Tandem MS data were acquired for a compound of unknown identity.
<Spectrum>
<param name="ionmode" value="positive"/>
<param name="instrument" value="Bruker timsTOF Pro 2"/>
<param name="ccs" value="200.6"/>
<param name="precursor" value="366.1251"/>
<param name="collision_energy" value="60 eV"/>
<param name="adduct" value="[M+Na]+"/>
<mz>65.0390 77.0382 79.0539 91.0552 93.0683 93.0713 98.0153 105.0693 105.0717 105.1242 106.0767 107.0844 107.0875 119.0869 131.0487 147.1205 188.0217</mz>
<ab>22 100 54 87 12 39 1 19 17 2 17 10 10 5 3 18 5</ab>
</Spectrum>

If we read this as [M+Na]+, the neutral should be 366.1251 - 22.9892 = 343.1359 Da.
For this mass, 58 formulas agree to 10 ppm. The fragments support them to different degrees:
C18H21N3O2S +1.3 ppm, 100%
C16H26NO3PS -3.6 ppm, 100%
C17H26ClNO2S -4.1 ppm, 99%
Coverage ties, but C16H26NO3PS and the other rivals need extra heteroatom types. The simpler C18H21N3O2S is right (+1.3 ppm; RDBE 10).
Proposed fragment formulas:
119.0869 C9H11+, loss of C9H10N3NaO2S
107.0844 C8H11+, loss of C10H10N3NaO2S
106.0767 C8H10+, loss of C10H11N3NaO2S
105.0693 C8H9+, loss of C10H12N3NaO2S
93.0713 C7H9+, loss of C11H12N3NaO2S
91.0552 C7H7+, loss of C11H14N3NaO2S
79.0539 C6H7+, loss of C12H14N3NaO2S
77.0382 C6H5+, loss of C12H16N3NaO2S
65.0390 C5H5+, loss of C13H16N3NaO2S
The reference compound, Cn1cc(-c2nc(C(=O)OCC3=CCC4CC3C4(C)C)cs2)cn1, has the formula C18H21N3O2S.
Alternative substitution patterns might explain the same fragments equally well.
